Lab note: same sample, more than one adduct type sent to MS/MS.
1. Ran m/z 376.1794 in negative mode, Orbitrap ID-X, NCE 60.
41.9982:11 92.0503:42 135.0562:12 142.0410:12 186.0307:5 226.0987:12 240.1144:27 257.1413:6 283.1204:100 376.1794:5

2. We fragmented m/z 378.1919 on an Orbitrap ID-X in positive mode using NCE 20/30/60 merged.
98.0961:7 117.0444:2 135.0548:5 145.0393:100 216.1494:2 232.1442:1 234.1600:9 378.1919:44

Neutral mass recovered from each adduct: 377.1867 from 376.1794 as [M-H]-; 377.1846 from 378.1919 as [M+H]+.
1. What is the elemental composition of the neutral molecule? C21H23N5O2
2. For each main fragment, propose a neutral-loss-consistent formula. from the [M-H]- precursor, 240.1144 C14H14N3O-; 226.0987 C13H12N3O-; 142.0410 C8H4N3-; 135.0562 C7H7N2O-; 92.0503 C6H6N-
3. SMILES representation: O=C(c1ccc2nc[nH]c2c1)N1CCC(Cn2nc3c(cc2=O)CCC3)CC1
